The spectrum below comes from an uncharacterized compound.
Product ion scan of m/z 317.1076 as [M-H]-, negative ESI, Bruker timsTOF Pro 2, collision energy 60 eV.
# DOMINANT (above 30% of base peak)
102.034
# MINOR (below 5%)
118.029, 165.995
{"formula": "C15H18N4O2S", "name": "3-cyano-N-(3-methylbutyl)-N-(1H-pyrazol-4-yl)benzene-1-sulfonamide", "smiles": "CC(C)CCN(c1cn[nH]c1)S(=O)(=O)c1cccc(C#N)c1"}
